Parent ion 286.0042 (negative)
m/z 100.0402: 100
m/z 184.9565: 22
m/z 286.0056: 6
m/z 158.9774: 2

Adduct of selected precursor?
[M-H]-
MolecularFormula:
C12H11Cl2NO3
Fragment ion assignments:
184.9565 C8H3Cl2O-, 100.0402 C4H6NO2-
Fragment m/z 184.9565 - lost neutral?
C4H7NO2
Anyone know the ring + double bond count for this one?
7
Deduced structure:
O=C(Cc1cc(Cl)ccc1Cl)NC1(C(=O)O)CC1
Which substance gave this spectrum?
1-[2-(2,5-dichlorophenyl)acetamido]cyclopropane-1-carboxylic acid
Which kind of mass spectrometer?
Bruker timsTOF Pro 2
Collision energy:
20/40/60 eV combined
CCS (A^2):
232.0
